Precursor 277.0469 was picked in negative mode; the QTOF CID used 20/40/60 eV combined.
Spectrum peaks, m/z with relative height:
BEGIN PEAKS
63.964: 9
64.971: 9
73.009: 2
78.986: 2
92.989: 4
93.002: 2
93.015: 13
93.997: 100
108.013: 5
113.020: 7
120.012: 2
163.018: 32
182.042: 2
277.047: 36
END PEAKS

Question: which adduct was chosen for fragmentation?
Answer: [M-H]-
Question: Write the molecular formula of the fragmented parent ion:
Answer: C10H11F2N2O3S-
Question: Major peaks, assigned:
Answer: 163.018 C4H7N2O3S-; 113.020 C6H3F2-; 108.013 C2H6NO2S-; 93.997 CH4NO2S-; 93.015 C6H2F-; 92.989 CH3NO2S-; 64.971 HO2S-; 63.964 O2S-
Question: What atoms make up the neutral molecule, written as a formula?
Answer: C10H12F2N2O3S
Question: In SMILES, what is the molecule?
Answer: CNS(=O)(=O)CCNC(=O)c1cc(F)ccc1F
